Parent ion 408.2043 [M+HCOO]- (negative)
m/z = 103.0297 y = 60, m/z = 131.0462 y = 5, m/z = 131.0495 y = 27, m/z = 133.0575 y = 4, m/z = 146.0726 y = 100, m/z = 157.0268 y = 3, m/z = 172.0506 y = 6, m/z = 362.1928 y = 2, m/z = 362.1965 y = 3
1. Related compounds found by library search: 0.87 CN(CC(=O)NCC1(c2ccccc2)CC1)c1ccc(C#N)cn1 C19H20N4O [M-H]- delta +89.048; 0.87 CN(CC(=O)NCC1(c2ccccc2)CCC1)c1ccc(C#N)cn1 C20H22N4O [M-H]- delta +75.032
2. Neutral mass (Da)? 363.2059
3. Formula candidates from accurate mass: C21H25N5O (+0.5 ppm), C21H33NS2 (+1.8 ppm), C15H30ClN5O3 (+6.6 ppm), C15H29F4NO4 (+7.8 ppm); 32 CHNOPSFCl formulas within 10 ppm
4. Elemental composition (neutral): C21H25N5O
5. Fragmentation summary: 172.0506 C9H6N3O-; 146.0726 C8H8N3-; 103.0297 C6H3N2-
6. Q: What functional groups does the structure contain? amide, tertiary amine, nitrile, benzene ring, pyridine, piperidine
7. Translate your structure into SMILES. CN(CC(=O)NC1CCN(Cc2ccccc2)CC1)c1ccc(C#N)cn1
8. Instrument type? Bruker timsTOF Pro 2
9. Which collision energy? 40 eV
10. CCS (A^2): 207.5
